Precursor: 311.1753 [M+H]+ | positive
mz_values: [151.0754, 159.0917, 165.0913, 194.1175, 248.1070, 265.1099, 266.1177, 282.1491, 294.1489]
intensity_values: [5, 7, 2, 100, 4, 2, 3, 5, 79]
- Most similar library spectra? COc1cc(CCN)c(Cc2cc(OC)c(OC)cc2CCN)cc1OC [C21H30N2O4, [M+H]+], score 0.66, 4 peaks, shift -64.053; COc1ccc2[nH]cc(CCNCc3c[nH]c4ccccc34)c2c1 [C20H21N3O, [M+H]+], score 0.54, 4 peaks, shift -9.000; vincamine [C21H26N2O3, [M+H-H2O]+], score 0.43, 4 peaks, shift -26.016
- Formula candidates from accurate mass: C19H22N2O2 (-0.3 ppm), C9H20F2N8O2 (+1.0 ppm), C13H28Cl2N4 (-3.5 ppm); 13 CHNOPSFCl formulas within 5 ppm
- State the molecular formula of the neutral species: C19H22N2O2
- Which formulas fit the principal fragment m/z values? 294.1489 C19H20NO2+, 282.1491 C18H20NO2+, 248.1070 C17H14NO+, 194.1175 C11H16NO2+, 159.0917 C10H11N2+, 151.0754 C9H11O2+
- Functional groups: methoxy, primary amine, benzene ring, indole
- SMILES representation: c1cc(OCC)c(OC)cc1C(CN)c1c[nH]c2ccccc12
- Instrument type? Orbitrap ID-X
- Collision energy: NCE 20%
